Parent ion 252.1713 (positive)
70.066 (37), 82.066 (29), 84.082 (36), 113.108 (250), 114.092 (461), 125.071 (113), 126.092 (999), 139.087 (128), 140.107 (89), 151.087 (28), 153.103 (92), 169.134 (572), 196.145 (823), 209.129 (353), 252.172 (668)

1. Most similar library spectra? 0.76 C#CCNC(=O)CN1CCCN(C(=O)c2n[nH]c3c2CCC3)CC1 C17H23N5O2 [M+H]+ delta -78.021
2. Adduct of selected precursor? [M+H]+
3. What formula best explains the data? C13H21N3O2
4. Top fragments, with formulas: 209.129 C11H17N2O2+, 196.145 C10H18N3O+, 169.134 C9H17N2O+, 126.092 C7H12NO+, 114.092 C6H12NO+
5. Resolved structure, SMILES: CCC(=O)N1CCCN(Cc2cc(C)on2)CC1
6. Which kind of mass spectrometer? Bruker timsTOF Pro 2
7. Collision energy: 20/40/60 eV combined
8. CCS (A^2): 156.4
